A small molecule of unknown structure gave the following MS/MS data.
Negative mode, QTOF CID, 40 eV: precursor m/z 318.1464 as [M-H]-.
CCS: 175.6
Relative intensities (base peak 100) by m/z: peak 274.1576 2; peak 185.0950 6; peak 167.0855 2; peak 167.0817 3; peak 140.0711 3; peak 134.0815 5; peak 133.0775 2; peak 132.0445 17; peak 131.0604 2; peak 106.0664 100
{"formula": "C16H21N3O4", "name": "2-{3-[2-(6-methylpyridin-3-yl)acetamido]-2-oxoazepan-1-yl}acetic acid", "smiles": "Cc1ccc(CC(=O)NC2CCCCN(CC(=O)O)C2=O)cn1"}
